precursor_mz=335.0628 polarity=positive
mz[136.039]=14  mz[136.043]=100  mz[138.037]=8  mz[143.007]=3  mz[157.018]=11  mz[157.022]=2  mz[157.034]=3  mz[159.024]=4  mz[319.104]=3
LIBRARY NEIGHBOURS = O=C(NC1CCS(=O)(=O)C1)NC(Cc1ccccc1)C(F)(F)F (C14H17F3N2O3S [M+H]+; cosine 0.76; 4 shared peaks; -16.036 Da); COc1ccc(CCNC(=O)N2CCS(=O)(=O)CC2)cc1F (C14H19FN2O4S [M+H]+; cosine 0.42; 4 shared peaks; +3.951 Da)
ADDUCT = [M+H]+
CANDIDATE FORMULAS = C13H16ClFN2O3S (+0.3 ppm), C9H15FO12 (+2.3 ppm), C12H13F3N4S2 (+6.4 ppm), C17H10N4O2S (+9.2 ppm); 108 CHNOPSFCl formulas within 10 ppm
FORMULA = C13H16ClFN2O3S
PRECURSOR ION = C13H17ClFN2O3S+
FRAGMENTS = 136.043 C4H10NO2S+
SMILES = O=C(NCCc1c(F)cccc1Cl)N1CCS(=O)(=O)CC1
INSTRUMENT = Bruker timsTOF Pro 2
COLLISION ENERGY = 20 eV
CCS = 167.7
